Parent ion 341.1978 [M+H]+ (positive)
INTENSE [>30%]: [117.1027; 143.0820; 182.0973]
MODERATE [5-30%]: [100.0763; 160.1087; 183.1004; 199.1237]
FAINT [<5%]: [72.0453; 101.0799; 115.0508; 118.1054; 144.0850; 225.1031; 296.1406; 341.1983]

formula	C19H24N4O2
precursor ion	C19H25N4O2+
neutral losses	C2H7N (dimethylamine or ethylamine) to 296.1406
smiles	CC(NC(=O)NCCC(=O)N(C)C)c1ccc(-c2cccnc2)cc1
instrument	Bruker timsTOF Pro 2
collision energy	20 eV
ccs	188.3
